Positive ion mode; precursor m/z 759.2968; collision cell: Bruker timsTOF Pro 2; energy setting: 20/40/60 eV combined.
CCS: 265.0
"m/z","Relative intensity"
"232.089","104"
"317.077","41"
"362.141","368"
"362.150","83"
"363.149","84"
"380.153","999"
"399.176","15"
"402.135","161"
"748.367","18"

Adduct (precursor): [2M+H]+
Formula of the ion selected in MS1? C40H37F2N10O4+
Elemental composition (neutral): C20H18FN5O2
SMILES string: c1ccc(F)c(-n2nc(C(=O)Nc3cccc4c3C(=O)NC4)nc2CCC)c1
